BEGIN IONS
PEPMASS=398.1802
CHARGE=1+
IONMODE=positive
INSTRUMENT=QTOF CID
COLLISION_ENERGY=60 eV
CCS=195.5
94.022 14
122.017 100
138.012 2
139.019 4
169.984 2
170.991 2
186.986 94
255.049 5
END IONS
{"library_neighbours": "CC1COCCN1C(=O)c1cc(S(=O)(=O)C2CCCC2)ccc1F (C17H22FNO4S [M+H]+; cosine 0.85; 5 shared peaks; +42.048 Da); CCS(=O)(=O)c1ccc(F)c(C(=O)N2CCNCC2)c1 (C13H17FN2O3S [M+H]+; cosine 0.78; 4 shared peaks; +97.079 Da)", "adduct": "[M+H]+", "candidate_formulas": "C14H28ClN5O6 (+0.3 ppm), C20H28FNO4S (+1.6 ppm), C19H28ClN3O4 (-9.8 ppm); 87 CHNOPSFCl formulas within 10 ppm", "formula": "C20H28FNO4S", "fragments": "255.049 C12H12FO3S+, 186.986 C7H4FO3S+, 122.017 C7H3FO+, 94.022 C6H3F+", "name": "1-[5-(cyclopentanesulfonyl)-2-fluorobenzoyl]-3-(ethoxymethyl)piperidine", "smiles": "CCOCC1CCCN(C(=O)c2cc(S(=O)(=O)C3CCCC3)ccc2F)C1"}
